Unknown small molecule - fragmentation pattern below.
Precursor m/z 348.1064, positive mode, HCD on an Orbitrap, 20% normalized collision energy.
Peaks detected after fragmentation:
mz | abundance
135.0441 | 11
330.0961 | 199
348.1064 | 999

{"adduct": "[M+H]+", "formula": "C16H12F3N5O", "smiles": "c1(-c2cccc(NC(=O)c3cc(C(F)(F)F)nc(C)n3)c2)ccn[nH]1"}
